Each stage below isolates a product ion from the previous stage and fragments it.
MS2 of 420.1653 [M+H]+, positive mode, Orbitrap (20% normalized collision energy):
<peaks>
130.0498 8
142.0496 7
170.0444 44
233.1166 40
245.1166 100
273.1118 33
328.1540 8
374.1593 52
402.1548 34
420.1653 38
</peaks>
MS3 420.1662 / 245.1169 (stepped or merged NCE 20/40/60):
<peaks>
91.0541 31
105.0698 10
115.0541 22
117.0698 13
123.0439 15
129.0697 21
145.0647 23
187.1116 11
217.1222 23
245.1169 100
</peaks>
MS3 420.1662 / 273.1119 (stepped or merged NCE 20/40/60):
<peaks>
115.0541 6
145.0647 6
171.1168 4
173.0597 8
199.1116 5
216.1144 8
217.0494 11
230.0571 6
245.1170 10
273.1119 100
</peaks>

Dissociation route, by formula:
C21H26NO8+, minus C6H9NO5 gives C15H17O3+
C21H26NO8+, minus C5H9NO4 gives C16H17O4+
{"formula": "C21H25NO8", "class": "Amino acids, peptides, and analogues", "smiles": "O(CC(=O)NC(CCC(=O)O)C(=O)O)c1ccc2c(CCCC)cc(=O)oc2c1C", "name": "EiM07-16978"}
